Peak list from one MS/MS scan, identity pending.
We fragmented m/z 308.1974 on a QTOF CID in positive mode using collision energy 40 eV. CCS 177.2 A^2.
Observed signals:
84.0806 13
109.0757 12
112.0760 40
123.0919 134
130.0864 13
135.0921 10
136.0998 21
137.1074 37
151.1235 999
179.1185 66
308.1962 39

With [M+H]+ as the ion type, we get M = 308.1974 - 1.0073 = 307.1901.
Tolerance 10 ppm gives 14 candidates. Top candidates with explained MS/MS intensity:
C9H25N9OS -0.5 ppm, 92%
C16H25N3O3 +1.7 ppm, 99%
C10H26N7O2P +5.1 ppm, 93%
C9H22FN9O2 +6.8 ppm, 99%
Coverage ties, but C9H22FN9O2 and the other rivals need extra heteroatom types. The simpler C16H25N3O3 is right (+1.7 ppm; RDBE 6).
Breaking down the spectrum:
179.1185 C10H15N2O+, loss of C6H11NO2
151.1235 C9H15N2+, loss of C7H11NO3
137.1074 C8H13N2+, loss of C8H13NO3
123.0919 C7H11N2+, loss of C9H15NO3
112.0760 C6H10NO+, loss of C10H16N2O2
Parts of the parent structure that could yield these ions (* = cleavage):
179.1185 *C(=O)Cc1c(CC)nn(C)c1CC
151.1235 *Cc1c(CC)nn(C)c1CC
137.1074 *c1c(CC)nn(C)c1CC
Conclusion: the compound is CCc1nn(C)c(CC)c1CC(=O)N1CC(C)C(C(=O)O)C1, formula C16H25N3O3.
